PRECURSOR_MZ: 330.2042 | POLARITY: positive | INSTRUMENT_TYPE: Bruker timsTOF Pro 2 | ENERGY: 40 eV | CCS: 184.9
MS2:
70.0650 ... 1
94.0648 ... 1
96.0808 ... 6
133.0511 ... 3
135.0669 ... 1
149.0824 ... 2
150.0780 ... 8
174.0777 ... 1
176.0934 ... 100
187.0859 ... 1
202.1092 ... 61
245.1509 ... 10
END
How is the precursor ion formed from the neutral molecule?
[M+H]+
Anyone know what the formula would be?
C16H23N7O
Proposed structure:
CC(C(=O)NC1CC1)N1CCN(c2ncnc3c2ncn3C)CC1
Substance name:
N-cyclopropyl-2-[4-(9-methyl-9H-purin-6-yl)piperazin-1-yl]propanamide
